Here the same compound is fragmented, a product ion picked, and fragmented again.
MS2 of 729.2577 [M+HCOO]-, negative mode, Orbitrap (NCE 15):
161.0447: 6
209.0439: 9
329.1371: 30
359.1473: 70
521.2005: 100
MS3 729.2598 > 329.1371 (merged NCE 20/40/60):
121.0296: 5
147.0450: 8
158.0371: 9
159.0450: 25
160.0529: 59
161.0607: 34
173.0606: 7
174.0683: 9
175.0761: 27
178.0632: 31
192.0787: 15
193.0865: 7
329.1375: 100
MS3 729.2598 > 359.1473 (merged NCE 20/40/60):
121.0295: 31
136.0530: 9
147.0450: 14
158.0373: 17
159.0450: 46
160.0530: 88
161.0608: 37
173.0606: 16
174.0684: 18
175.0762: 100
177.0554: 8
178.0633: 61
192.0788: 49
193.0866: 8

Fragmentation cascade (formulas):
C33H45O18- -(C14H24O13)-> C19H21O5-
C33H45O18- -(C13H22O12)-> C20H23O6-
- Formula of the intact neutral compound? C32H44O16
- Identify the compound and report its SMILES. OC1C(O)C(CO)OC(Oc2ccc(CC3COC(c4ccc(OC5OC(CO)C(O)C(O)C5O)c(OC)c4)C3CO)cc2OC)C1O
- Best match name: Clemastanin B
